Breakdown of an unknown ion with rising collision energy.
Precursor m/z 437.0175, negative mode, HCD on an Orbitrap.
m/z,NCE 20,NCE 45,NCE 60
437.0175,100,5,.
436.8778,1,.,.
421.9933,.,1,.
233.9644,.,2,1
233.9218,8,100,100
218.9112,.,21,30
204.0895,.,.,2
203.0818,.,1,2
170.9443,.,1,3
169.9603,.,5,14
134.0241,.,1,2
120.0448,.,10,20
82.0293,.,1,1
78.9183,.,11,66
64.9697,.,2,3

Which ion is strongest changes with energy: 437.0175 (C18H18BrN2O4S-) at the low end, 233.9218 (C6H5BrNO2S-) at the high end.
So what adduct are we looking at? [M-H]-
MS2 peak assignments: 233.9218 C6H5BrNO2S-, 218.9112 C6H4BrO2S-, 120.0448 C7H6NO-, 78.9183 Br-
Molecular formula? C18H19BrN2O4S
Assigned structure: COc1ccc(N2CC(CNS(=O)(=O)c3ccc(Br)cc3)CC2=O)cc1
